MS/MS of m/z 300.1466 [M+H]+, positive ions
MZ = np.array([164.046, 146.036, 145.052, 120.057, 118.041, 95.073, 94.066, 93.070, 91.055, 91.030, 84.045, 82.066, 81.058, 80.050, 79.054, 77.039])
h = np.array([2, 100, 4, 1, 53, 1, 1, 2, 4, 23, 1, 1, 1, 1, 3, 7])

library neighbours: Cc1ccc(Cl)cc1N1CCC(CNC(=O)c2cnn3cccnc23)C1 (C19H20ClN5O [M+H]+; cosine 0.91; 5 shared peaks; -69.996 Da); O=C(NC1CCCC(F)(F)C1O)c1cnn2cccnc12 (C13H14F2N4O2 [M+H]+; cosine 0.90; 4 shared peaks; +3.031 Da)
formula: C15H17N5O2
fragments: 146.036 C7H4N3O+; 118.041 C6H4N3+; 91.030 C5H3N2+
name: N-[(2S,3R)-2-cyclopropyl-6-oxopiperidin-3-yl]imidazo[1,2-a]pyrimidine-2-carboxamide
smiles: O=C1CCC(NC(=O)c2cn3cccnc3n2)C(C2CC2)N1
instrument: Bruker timsTOF Pro 2
collision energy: 60 eV
ccs: 176.4
